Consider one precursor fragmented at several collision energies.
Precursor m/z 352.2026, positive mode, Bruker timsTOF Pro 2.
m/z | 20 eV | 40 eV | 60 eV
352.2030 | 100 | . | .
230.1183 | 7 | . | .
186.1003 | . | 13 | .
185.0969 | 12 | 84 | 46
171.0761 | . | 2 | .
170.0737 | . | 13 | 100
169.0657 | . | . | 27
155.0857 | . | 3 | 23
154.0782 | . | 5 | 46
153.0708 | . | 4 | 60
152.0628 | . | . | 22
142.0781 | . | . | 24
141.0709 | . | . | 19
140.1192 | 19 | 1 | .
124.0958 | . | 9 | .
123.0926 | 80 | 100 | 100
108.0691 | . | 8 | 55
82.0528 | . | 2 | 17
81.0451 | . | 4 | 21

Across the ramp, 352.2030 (C21H26N3O2+) is the base peak at the low end and 123.0926 (C7H11N2+) at the high end.
Question: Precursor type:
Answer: [M+H]+
Question: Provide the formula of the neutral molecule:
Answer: C21H25N3O2
Question: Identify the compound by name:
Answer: (2S)-N-[1-(1H-imidazol-2-yl)-2-methylpropyl]-2-(6-methoxynaphthalen-2-yl)propanamide
Question: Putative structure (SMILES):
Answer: COc1ccc2cc(C(C)C(=O)NC(c3ncc[nH]3)C(C)C)ccc2c1
